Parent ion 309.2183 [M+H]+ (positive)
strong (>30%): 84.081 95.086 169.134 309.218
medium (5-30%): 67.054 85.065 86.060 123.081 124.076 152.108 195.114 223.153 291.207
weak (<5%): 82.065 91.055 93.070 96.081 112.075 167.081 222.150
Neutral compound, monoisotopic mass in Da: 308.2100. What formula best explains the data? C17H28N2O3. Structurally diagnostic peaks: 84.081 = tetrahydropyridinium (piperidine type). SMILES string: O=C(C(O)C1CCCCC1)N1CCC(N2CCCC2=O)CC1. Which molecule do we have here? 1-[1-(2-cyclohexyl-2-hydroxyacetyl)piperidin-4-yl]pyrrolidin-2-one. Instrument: Bruker timsTOF Pro 2. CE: stepped 20/40/60 eV. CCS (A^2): 174.8.
